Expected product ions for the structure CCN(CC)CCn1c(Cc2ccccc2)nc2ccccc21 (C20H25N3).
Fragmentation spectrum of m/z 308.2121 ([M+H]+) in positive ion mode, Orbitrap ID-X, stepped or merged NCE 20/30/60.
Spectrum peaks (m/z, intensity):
44.049 12 C2H6N+
72.080 22 C4H10N+
91.054 3 C7H7+
100.112 100 C6H14N+
235.123 2 C16H15N2+
308.212 25 C20H26N3+
